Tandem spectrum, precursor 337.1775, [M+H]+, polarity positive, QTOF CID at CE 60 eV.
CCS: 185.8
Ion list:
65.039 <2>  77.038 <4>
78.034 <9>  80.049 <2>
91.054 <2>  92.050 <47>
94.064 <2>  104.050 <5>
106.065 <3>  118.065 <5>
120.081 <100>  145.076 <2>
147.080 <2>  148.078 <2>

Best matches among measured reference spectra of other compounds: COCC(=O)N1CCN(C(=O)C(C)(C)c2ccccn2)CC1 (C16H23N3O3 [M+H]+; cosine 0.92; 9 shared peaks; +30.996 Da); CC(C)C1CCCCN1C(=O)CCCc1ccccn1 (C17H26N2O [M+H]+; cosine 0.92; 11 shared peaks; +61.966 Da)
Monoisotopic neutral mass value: 336.1699
What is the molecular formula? C18H20N6O
Annotate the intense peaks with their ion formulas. 120.081 C8H10N+, 118.065 C8H8N+, 104.050 C7H6N+, 92.050 C6H6N+, 78.034 C5H4N+, 77.038 C6H5+
Which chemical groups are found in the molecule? amide; benzene ring; pyridine
SMILES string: Cc1ccc(NC(=O)CCCc2ccccn2)cc1-n1nnnc1C
Title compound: N-[4-methyl-3-(5-methyl-1H-1,2,3,4-tetrazol-1-yl)phenyl]-4-(pyridin-2-yl)butanamide
